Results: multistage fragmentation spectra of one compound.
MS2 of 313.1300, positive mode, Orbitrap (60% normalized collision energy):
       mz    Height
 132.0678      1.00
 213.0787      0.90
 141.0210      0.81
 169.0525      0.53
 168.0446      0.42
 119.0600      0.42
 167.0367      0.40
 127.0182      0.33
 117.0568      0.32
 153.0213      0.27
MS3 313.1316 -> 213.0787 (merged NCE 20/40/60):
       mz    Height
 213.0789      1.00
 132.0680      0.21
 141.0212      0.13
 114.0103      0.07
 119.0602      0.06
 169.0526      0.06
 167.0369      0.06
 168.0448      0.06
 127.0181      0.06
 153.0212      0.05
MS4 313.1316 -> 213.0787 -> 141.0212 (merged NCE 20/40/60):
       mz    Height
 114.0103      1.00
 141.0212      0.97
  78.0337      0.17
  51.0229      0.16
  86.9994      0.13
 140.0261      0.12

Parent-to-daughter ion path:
C15H22ClN2O3+ -(C5H8O2)-> C10H14ClN2O+ -(C4H8O)-> C6H6ClN2+
Q: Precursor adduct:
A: [M+H]+
Q: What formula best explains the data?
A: C15H21ClN2O3
Q: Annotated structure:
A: CC(C)(C)OC(=O)Nc1ccc(Cl)cc1N1CCOCC1
Q: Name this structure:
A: tert-butyl 4-chloro-2-(4-morpholinyl)phenylcarbamate
